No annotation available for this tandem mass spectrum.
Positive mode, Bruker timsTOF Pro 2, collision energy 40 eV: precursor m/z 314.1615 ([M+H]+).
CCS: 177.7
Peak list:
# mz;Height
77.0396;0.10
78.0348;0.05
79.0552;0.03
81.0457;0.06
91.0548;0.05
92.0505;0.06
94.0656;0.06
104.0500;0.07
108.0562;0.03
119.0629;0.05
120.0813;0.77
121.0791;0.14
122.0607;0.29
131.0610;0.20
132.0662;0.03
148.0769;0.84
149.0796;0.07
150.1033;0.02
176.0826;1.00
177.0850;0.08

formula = C16H19N5O2
smiles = COc1cccc(CNC(=O)c2ccc(N3CCCC3)nn2)n1
